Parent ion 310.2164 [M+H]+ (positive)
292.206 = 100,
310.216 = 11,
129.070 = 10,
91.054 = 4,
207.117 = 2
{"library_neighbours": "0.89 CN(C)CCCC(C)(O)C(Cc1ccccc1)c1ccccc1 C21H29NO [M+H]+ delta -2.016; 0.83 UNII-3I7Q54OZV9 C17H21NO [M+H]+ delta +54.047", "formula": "C21H27NO", "fragments": "292.206 C21H26N+, 129.070 C10H9+, 91.054 C7H7+", "class": "Benzenoids > Benzene and substituted derivatives > Diphenylmethanes", "groups": "alcohol, tertiary amine, benzene ring, piperidine", "smiles": "OC(CCCN1CCCCC1)(c1ccccc1)c1ccccc1", "name": "Diphenidol", "instrument": "Orbitrap ID-X", "collision_energy": "NCE 20"}
